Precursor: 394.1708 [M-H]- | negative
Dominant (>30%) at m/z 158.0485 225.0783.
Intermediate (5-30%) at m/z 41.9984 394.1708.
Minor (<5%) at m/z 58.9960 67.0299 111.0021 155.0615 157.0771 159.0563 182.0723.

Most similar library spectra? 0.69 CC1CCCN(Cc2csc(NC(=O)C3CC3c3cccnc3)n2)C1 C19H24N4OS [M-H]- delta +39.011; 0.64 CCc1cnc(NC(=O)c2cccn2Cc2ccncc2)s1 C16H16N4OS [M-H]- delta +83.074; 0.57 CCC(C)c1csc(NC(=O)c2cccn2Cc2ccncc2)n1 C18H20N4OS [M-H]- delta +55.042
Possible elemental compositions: C21H25N5OS (+0.2 ppm), C13H26F5N5OS (+0.6 ppm), C20H27ClFN3O2 (+1.2 ppm), C16H25F4N5S (+3.5 ppm), C13H29F4N5S2 (-5.0 ppm); 46 CHNOPSFCl formulas within 5 ppm
Give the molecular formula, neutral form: C21H25N5OS
Identify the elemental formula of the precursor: C21H24N5OS-
Which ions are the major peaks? 155.0615 C10H7N2-, 41.9984 CNO-
Determine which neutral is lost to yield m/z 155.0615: C11H17N3OS
Diagnostic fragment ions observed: 41.9984 = cyanate
Annotation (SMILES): CC1CCCN(Cc2csc(NC(=O)c3cccc(Cn4ccnc4)c3)n2)C1
Which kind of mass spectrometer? Orbitrap ID-X, MSn scans merged into one pseudo-MS2
Collision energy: merged NCE 20/40/60
